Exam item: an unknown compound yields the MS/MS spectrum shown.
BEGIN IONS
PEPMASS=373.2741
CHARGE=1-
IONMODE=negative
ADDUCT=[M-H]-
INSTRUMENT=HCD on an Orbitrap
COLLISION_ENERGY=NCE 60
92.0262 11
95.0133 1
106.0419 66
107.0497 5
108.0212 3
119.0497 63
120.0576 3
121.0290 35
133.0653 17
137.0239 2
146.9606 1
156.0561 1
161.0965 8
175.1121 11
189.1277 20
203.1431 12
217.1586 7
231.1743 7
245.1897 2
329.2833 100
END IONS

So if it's [M-H]-, the molecule itself is 373.2741 + 1.0073 = 374.2814 Da.
Considering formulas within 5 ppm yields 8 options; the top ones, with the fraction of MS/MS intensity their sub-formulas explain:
C18H39N4O2P +0.8 ppm, 50%
C24H38O3 -1.9 ppm, 99%
C17H35FN6O2 +2.2 ppm, 24%
C17H38N6OS -3.8 ppm, 23%
C22H37F3O +4.6 ppm, 23%
Note: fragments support C24H38O3 best. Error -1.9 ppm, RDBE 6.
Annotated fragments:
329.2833 C23H37O-, loss of carbon dioxide (CO2)
189.1277 C13H17O-, loss of C11H20O2
121.0290 C7H5O2-, loss of C17H32O
119.0497 C8H7O-, loss of C16H30O2
106.0419 C7H6O-, loss of C17H31O2
Structural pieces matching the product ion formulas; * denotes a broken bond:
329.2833 *c1c(O)cccc1CCCCCCCCCC=CCCCCCC
189.1277 *CCCCCCCc1cccc(O)c1*
119.0497 *CCc1cccc(O)c1*
106.0419 *Cc1cccc(O)c1*
Solution: Ginkgolic acid C17:1 (C24H38O3), SMILES CCCCCCC=CCCCCCCCCCc1cccc(O)c1C(=O)O.
Stereochemical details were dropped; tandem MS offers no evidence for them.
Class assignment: Benzenoids > Benzene and substituted derivatives > Benzoic acids and derivatives
